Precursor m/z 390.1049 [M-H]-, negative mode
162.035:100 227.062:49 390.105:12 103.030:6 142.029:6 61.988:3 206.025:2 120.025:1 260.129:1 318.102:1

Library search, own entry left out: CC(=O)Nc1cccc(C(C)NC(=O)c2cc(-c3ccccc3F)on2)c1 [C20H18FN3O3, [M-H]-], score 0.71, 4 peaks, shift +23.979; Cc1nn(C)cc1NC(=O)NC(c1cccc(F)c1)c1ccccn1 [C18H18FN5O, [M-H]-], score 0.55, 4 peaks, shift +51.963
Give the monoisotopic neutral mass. 391.1132
Which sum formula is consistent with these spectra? C22H15F2N3O2
Translate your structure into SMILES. O=C(NC(c1cccc(F)c1)c1ccccn1)c1cc(=O)[nH]c2ccc(F)cc12
MS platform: Orbitrap ID-X
Energy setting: NCE 30%
